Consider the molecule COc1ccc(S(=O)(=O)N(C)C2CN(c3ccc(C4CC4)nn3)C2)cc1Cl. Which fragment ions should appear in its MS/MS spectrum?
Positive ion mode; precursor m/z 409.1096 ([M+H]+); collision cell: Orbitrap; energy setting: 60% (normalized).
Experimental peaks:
Ion m/z|Int.|label
203.1290|3|C11H15N4+
174.1026|7|C10H12N3+
169.0163|3|
160.0868|32|C9H10N3+
148.0867|100|C8H10N3+
121.0759|3|C7H9N2+
120.0679|2|C7H8N2+
119.0602|6|C7H7N2+
79.0540|5|C6H7+
79.0288|2|C4H3N2+
57.0572|7|C3H7N+
56.0493|3|C3H6N+
